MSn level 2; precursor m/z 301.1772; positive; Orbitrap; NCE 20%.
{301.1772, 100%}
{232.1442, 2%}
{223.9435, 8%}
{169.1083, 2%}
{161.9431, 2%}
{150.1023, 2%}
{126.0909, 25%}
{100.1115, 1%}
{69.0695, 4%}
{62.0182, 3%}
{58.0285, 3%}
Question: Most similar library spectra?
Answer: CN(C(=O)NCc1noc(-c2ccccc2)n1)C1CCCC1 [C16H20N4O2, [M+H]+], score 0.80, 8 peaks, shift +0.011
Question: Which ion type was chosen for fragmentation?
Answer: [M+H]+
Question: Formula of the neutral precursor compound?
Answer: C15H20N6O
Question: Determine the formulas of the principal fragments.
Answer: 69.0695 C5H9+
Question: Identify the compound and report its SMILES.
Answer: Cc1cc(NCC2CCC(c3ncn[nH]3)O2)nc(C2CC2)n1
